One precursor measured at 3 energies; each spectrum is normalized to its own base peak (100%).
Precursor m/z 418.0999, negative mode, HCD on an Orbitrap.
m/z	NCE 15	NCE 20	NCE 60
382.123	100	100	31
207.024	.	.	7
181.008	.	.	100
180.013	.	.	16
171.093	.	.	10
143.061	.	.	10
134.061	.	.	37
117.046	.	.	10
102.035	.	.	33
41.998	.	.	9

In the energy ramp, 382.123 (C20H20N3O3S-) starts as the base peak and 181.008 (C7H5N2O2S-) ends as it.
1. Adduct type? [M+Cl]-
2. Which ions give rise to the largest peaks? 382.123 C20H20N3O3S-; 181.008 C7H5N2O2S-; 180.013 C8H6NO2S-; 134.061 C8H8NO-; 117.046 C7H5N2-; 102.035 C7H4N-
3. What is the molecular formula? C20H21N3O3S
4. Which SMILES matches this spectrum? Cc1ccc(C(=O)N2CCC(N=C3NS(=O)(=O)c4ccccc43)CC2)cc1
